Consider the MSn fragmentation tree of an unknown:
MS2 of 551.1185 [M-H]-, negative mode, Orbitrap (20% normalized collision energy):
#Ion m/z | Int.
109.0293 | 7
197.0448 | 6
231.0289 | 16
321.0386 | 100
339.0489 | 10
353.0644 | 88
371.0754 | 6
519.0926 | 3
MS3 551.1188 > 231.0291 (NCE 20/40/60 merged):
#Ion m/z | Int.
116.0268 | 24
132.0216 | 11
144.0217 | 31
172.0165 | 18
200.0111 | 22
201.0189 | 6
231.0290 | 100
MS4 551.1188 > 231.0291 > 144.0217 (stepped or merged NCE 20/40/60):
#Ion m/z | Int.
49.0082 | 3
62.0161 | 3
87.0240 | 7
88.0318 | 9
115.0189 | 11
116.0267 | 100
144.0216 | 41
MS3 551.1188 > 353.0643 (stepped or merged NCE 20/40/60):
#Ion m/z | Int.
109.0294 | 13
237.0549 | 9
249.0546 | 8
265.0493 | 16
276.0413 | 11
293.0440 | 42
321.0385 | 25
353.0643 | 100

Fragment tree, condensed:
C28H23O12- -(C16H16O7)-> C12H7O5- -(C3H3O3)-> C9H4O2-
C28H23O12- -(C9H10O5)-> C19H13O7-
Formula:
C28H24O12
What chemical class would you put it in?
Phenylpropanoids and polyketides / 2-arylbenzofuran flavonoids
Structure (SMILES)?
COC(=O)C1c2c(C=CC(=O)OC(Cc3ccc(O)c(O)c3)C(=O)O)ccc(O)c2OC1c1ccc(O)c(O)c1
Common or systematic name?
Monomethyl lithospermate
Taxonomic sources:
Salvia miltiorrhiza, Lithospermum erythrorhizon
